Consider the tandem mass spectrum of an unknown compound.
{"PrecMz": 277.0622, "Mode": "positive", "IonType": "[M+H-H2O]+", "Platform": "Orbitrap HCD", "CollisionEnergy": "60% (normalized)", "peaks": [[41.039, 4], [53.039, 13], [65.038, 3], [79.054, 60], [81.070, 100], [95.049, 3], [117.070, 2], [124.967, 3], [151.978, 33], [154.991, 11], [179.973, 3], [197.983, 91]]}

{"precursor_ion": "C11H12F3N2OS+", "formula": "C11H13F3N2O2S", "rdbe": "5", "name": "N-[(1-hydroxycyclopentyl)methyl]-5-(trifluoromethyl)-1,3-thiazole-4-carboxamide", "smiles": "O=C(NCC1(O)CCCC1)c1ncsc1C(F)(F)F"}
